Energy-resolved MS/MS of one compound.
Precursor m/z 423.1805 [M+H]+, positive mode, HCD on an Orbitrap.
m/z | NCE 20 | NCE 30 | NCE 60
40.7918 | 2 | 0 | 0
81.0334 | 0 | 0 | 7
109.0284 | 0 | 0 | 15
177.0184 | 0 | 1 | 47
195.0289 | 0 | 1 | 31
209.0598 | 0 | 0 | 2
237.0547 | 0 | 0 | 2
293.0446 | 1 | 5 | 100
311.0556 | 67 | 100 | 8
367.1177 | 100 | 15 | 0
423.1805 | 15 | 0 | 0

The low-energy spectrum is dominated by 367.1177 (C21H19O6+), the high-energy spectrum by 293.0446 (C17H9O5+).
Q: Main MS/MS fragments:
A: 367.1177 C21H19O6+, 311.0556 C17H11O6+, 293.0446 C17H9O5+, 109.0284 C6H5O2+
Q: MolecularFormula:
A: C25H26O6
Q: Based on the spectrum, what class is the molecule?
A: Isoflavonoids / Isoflavans
Q: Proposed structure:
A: CC(C)=CCc1c(O)c(CC=C(C)C)c2occ(-c3ccc(O)cc3O)c(=O)c2c1O
Q: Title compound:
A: 8-prenylluteone
Q: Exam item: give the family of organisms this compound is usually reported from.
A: Fabaceae
